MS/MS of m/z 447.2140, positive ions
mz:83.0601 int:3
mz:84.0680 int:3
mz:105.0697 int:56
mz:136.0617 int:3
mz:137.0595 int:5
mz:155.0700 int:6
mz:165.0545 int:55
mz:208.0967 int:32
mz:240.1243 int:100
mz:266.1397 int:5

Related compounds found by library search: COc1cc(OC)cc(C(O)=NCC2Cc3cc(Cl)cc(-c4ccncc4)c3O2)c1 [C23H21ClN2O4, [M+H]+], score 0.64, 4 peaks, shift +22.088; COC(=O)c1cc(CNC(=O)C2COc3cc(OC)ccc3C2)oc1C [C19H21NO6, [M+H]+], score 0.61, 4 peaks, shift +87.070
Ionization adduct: [M+H]+
Composition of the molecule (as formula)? C24H26N6O3
Which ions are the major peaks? 266.1397 C15H16N5+; 240.1243 C13H14N5+; 208.0967 C11H14NO3+; 165.0545 C9H9O3+; 137.0595 C8H9O2+; 136.0617 C5H6N5+; 105.0697 C8H9+
Which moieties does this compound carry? amide, methoxy, benzene ring, pyrazole, pyrimidine
SMILES: COc1cc(OC)cc(C(=O)NCCn2ncc3c(NCCc4ccccc4)ncnc32)c1
Which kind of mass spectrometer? Orbitrap ID-X
CE: NCE 45%
